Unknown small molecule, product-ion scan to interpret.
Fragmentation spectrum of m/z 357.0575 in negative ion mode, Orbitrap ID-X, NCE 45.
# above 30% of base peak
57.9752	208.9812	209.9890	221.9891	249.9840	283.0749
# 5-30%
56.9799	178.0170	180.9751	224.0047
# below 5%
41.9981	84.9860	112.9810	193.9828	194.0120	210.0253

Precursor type [M-H]-; M(neutral) = 357.0575 + 1.0073 = 358.0648 Da.
Elemental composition C17H15ClN4OS (-2.0 ppm, RDBE 12), picked from 72 formulas within 5 ppm.
MS2 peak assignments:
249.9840 C10H5ClN3OS-, loss of C7H9N
224.0047 C9H7ClN3S-, loss of C8H7NO
221.9891 C9H5ClN3S-, loss of C8H9NO
209.9890 C8H5ClN3S-, loss of C9H9NO
178.0170 C8H5ClN3-, loss of C9H9NOS
57.9752 CNS-, loss of C16H14ClN3O
56.9799 C2HS-, loss of C15H13ClN4O
Product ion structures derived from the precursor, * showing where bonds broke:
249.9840 *C(=O)CSc1n[nH]c(-c2ccc(Cl)cc2)n1
224.0047 *CSc1n[nH]c(-c2ccc(Cl)cc2)n1
221.9891 *CSc1n[nH]c(-c2ccc(Cl)cc2)n1
209.9890 *Sc1n[nH]c(-c2ccc(Cl)cc2)n1
This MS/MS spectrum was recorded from Cc1ccccc1NC(=O)CSc1n[nH]c(-c2ccc(Cl)cc2)n1, which has the formula C17H15ClN4OS.
